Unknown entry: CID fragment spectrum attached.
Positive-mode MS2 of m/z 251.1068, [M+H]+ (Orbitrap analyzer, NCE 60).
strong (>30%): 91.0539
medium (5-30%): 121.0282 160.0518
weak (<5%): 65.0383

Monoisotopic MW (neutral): 250.0994
Precursor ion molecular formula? C17H15O2+
Fragmentation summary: 160.0518 C10H8O2+, 91.0539 C7H7+
Note: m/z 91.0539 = C7H7+
Q: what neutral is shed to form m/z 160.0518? C7H7
Diagnostic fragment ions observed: 91.0539 = benzyl/tropylium
Top-ranked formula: C17H14O2
Rings/DBs: 11
What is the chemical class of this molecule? Organoheterocyclic compounds > Benzopyrans
Biosynthetic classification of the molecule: Polyketides; Chromanes
Functional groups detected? benzene ring
Which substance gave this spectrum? 2-(2-Phenylethyl)chromone
Inferred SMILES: O=c1cc(CCc2ccccc2)oc2ccccc12
